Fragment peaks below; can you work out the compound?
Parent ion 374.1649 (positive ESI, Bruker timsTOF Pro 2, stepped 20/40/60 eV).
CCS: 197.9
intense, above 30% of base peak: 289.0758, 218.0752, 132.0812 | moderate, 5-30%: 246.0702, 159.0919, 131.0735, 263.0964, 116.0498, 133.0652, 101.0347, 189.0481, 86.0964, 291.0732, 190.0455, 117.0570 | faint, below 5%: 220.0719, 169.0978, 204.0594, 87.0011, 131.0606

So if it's [M+H]+, the molecule itself is 374.1649 - 1.0073 = 373.1576 Da.
75 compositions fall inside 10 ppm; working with C18H23N5O2S (+1.0 ppm; RDBE 10).
Explaining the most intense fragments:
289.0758 C13H13N4O2S+, loss of C5H11N
263.0964 C12H15N4OS+, loss of C6H9NO
246.0702 C12H12N3OS+, loss of C6H12N2O
218.0752 C11H12N3S+, loss of C7H12N2O2
189.0481 C10H9N2S+, loss of C8H15N3O2
101.0347 C3H5N2O2+, loss of C15H19N3S
86.0964 C5H12N+, loss of C13H12N4O2S
Each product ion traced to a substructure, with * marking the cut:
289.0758 *C(=O)NC(=O)CSc1nnc(-c2ccc(CC)cc2)[nH]1
263.0964 *NC(=O)CSc1nnc(-c2ccc(CC)cc2)[nH]1
246.0702 *C(=O)CSc1nnc(-c2ccc(CC)cc2)[nH]1
218.0752 *CSc1nnc(-c2ccc(CC)cc2)[nH]1
Confirmed: CCc1ccc(-c2nnc(SCC(=O)NC(=O)NC3CCCC3)[nH]2)cc1 (C18H23N5O2S).
